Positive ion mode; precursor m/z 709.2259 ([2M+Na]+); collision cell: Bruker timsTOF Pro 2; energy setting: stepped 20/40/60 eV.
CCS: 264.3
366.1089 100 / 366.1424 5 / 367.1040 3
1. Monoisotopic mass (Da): 343.1200
2. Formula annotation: C17H18ClN5O
3. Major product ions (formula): 366.1089 C17H18ClN5NaO+
